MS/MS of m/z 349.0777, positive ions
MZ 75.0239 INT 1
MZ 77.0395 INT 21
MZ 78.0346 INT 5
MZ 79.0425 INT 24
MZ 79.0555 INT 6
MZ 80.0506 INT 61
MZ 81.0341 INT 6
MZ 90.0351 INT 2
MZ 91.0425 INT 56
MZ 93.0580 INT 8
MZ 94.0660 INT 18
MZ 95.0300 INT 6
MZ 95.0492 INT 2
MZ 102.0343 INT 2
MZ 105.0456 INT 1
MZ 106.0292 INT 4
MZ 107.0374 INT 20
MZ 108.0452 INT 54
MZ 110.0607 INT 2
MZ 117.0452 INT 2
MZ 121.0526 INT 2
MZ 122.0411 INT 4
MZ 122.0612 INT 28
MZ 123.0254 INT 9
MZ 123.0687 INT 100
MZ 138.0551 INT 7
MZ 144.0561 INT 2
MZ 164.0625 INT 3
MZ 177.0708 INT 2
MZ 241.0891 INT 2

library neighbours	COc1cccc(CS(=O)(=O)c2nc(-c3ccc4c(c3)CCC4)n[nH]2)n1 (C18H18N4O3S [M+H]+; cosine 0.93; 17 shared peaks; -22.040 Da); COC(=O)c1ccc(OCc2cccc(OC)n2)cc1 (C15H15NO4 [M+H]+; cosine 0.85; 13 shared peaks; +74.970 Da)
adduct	[M+H]+
formula	C15H13FN4O3S
rdbe	11
groups	sulfone, methoxy, benzene ring, pyridine, aryl fluoride
smiles	COc1cccc(CS(=O)(=O)c2nnc(-c3ccccc3F)[nH]2)n1
instrument	Bruker timsTOF Pro 2
collision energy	60 eV
ccs	176.0
